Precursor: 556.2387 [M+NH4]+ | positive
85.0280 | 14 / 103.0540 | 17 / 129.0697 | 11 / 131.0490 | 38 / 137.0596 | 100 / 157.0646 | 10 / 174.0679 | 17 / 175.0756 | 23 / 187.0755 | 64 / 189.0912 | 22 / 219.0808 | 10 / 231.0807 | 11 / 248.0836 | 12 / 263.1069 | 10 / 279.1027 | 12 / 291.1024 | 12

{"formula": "C26H34O12", "precursor_ion": "C26H38NO12+", "fragments": "189.0912 C12H13O2+, 187.0755 C12H11O2+, 175.0756 C11H11O2+, 174.0679 C11H10O2+, 137.0596 C8H9O2+, 131.0490 C9H7O+, 103.0540 C8H7+, 85.0280 C4H5O2+", "class": "Lignan glycosides", "np_class": "Shikimates and Phenylpropanoids > Lignans > Furanoid lignans", "smiles": "OC1C(CO)OC(Oc2ccc(C3OCC(O)(Cc4ccc(O)c(OC)c4)C3CO)cc2OC)C(O)C1O", "name": "Olivil 4'-O-beta-D-glucopyranoside", "reported_from": "Eucommia ulmoides, Cerbera manghas", "instrument": "Orbitrap ID-X", "collision_energy": "NCE 60"}
